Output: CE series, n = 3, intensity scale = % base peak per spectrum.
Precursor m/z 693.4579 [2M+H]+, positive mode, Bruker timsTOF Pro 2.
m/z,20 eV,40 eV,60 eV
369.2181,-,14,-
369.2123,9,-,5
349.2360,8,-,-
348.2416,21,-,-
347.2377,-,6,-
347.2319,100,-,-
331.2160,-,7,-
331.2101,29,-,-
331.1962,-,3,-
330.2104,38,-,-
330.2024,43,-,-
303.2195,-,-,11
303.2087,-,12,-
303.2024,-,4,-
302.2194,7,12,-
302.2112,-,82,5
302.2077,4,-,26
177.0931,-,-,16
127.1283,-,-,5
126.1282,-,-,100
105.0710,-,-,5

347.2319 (C20H31N2O3+) dominates at low energy and 126.1282 (C8H16N+) at high energy.
What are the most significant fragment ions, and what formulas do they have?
347.2319 C20H31N2O3+, 303.2087 C18H27N2O2+, 302.2112 C19H28NO2+, 177.0931 C11H13O2+, 126.1282 C8H16N+
Elemental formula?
C20H30N2O3
What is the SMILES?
Cc1ccc(OCCC(=O)NC2(C(N)=O)CCC(C)(C)CC2)cc1C
